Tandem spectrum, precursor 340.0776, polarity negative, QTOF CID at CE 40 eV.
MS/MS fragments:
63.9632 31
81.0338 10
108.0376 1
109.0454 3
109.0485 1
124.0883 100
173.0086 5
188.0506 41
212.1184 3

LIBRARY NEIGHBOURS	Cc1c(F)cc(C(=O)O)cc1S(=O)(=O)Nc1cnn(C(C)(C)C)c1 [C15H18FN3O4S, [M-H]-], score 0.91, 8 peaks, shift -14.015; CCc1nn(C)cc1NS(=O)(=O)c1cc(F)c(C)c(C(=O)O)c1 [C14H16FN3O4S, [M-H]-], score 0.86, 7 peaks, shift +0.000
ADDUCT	[M-H]-
FORMULA	C14H16FN3O4S
PRECURSOR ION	C14H15FN3O4S-
GROUPS	carboxylic acid; sulfonamide; benzene ring; pyrazole; aryl fluoride
SMILES	CCCn1cc(NS(=O)(=O)c2cc(C(=O)O)cc(F)c2C)cn1
